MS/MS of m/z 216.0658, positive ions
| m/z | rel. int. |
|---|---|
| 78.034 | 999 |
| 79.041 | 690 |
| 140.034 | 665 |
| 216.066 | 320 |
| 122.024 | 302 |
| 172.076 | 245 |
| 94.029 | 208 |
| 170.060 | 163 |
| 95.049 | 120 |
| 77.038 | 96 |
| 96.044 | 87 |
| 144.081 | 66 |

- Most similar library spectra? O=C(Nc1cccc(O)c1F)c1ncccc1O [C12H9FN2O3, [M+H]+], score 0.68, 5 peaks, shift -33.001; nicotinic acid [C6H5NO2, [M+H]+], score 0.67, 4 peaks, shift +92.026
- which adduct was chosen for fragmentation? [M+H]+
- What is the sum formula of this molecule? C12H9NO3
- Peak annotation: 172.076 C11H10NO+, 140.034 C6H6NO3+, 122.024 C6H4NO2+, 79.041 C5H5N+, 78.034 C5H4N+
- Characteristic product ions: 77.038 = phenyl
- Connectivity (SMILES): O=C(O)c1ccncc1Oc1ccccc1
- MS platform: Orbitrap ID-X
- Energy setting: NCE 45%
